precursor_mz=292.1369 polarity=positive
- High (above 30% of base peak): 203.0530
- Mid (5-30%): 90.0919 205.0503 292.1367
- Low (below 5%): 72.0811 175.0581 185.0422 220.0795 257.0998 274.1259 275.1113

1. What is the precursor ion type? [M+H]+
2. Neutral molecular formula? C16H21NO2S
3. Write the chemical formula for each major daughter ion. 203.0530 C12H11OS+, 185.0422 C12H9S+, 175.0581 C11H11S+, 90.0919 C4H12NO+, 72.0811 C4H10N+
4. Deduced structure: CC(C)(CO)NC(=O)CCCc1csc2ccccc12
5. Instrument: Bruker timsTOF Pro 2
6. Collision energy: 20 eV
7. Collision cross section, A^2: 160.4
